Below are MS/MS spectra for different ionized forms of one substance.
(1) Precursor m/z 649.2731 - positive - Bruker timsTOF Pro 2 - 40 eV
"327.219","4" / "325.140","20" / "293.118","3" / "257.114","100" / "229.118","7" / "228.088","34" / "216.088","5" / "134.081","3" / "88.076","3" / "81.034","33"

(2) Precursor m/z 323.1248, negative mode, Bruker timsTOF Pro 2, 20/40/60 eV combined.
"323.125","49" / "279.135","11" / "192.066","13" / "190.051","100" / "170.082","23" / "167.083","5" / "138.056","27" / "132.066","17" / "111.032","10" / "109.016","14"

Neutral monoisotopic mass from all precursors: 324.1329 from 649.2731 as [2M+H]+, 324.1321 from 323.1248 as [M-H]-.
FORMULA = C15H20N2O6
FRAGMENTS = from the [2M+H]+ precursor, 325.140 C15H21N2O6+; 257.114 C11H17N2O5+; 229.118 C10H17N2O4+; 228.088 C10H14NO5+; 81.034 C5H5O+
SMILES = COCCN(CC(=O)O)C(=O)C1CC(=O)N(Cc2ccco2)C1
